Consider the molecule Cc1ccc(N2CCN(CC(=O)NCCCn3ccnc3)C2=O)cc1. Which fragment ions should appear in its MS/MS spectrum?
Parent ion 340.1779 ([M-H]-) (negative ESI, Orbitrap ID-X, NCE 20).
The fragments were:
mz;Intensity
67.030;10
206.080;21
207.088;46
207.125;12
233.103;42
340.177;100
